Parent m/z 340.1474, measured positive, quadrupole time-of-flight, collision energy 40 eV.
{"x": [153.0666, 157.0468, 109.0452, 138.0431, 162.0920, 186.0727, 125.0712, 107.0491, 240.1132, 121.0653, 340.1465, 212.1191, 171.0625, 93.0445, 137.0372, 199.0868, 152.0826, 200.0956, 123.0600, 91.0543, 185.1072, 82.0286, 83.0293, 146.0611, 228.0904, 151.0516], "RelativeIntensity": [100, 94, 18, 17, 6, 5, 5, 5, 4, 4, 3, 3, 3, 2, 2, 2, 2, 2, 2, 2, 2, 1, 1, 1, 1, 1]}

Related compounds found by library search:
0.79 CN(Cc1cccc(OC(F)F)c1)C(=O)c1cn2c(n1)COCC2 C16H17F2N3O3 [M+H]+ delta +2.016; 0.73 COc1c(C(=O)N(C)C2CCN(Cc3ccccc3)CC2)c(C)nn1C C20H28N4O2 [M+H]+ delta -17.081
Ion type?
[M+H]+
Give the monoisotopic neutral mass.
339.1394
Give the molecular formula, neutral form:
C16H19F2N3O3
Determine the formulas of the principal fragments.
186.0727 C9H10F2NO+; 157.0468 C8H7F2O+; 109.0452 C7H6F+
Any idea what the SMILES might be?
COc1c(C(=O)N(C)Cc2cccc(OC(F)F)c2)c(C)nn1C
Structure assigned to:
N-{[3-(difluoromethoxy)phenyl]methyl}-5-methoxy-N,1,3-trimethyl-1H-pyrazole-4-carboxamide
